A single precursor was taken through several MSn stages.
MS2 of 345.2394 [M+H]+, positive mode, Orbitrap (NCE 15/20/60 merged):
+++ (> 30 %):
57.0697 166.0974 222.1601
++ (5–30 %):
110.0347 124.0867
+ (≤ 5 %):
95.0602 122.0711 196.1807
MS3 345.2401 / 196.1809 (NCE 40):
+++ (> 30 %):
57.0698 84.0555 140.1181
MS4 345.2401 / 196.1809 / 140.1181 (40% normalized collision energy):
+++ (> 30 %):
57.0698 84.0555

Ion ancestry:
C18H29N6O+, minus C7H7N3O gives C11H22N3+, minus C4H8 gives C7H14N3+
1. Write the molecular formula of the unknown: C18H28N6O
2. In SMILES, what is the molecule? Cc1nccc(CNC(=O)Nc2cc(C(C)(C)C)nn2C(C)(C)C)n1
